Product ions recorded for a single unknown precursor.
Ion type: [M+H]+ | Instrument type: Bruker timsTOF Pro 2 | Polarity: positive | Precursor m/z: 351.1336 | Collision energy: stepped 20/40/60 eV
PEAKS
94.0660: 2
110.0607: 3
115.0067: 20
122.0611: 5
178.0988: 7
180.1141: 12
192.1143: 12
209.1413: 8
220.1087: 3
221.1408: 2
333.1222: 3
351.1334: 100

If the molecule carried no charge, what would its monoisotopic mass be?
350.1258
Determine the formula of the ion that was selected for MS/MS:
C15H20ClN6O2+
Which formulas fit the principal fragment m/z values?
220.1087 C11H14N3O2+, 209.1413 C10H17N4O+, 115.0067 C4H4ClN2+
Any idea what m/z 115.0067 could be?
C4H4ClN2+
Proposed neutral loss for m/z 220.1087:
C4H6ClN3
Molecular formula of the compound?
C15H19ClN6O2
Anyone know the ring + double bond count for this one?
9
Which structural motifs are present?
amide; pyrrolidine; pyrazole; pyrimidine; aryl chloride
Predicted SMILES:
CN(C)c1nc(O)cc(C2CCN(C(=O)Cn3cc(Cl)cn3)C2)n1
